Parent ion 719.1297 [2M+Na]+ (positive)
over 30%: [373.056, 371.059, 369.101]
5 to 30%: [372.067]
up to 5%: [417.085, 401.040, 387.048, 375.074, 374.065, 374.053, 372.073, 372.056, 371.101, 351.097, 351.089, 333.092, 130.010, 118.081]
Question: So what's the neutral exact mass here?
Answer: 348.0711
Question: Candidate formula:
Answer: C14H18ClFN2O3S
Question: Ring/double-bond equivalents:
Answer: 6
Question: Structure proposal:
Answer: CC(C)(C)N1CC(NS(=O)(=O)c2cc(F)ccc2Cl)CC1=O
Question: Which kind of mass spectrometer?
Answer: Bruker timsTOF Pro 2
Question: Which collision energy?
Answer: 20/40/60 eV combined
